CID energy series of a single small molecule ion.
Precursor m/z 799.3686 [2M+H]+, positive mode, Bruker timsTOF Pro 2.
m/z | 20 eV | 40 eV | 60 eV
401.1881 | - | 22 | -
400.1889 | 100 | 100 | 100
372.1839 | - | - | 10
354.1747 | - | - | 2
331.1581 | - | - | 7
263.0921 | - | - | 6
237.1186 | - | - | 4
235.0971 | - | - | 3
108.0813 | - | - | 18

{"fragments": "400.1889 C22H22N7O+", "formula": "C22H21N7O", "smiles": "c1cc(-c2nc(-c3ccccc3)n[nH]2)ccc1NC(=O)C1CCc2nnn(C)c2C1", "name": "1-methyl-N-[4-(3-phenyl-1H-1,2,4-triazol-5-yl)phenyl]-4,5,6,7-tetrahydro-1H-1,2,3-benzotriazole-6-carboxamide"}
